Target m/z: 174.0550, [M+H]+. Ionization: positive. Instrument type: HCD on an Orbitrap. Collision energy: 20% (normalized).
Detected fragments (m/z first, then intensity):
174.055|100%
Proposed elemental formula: C10H7NO2.
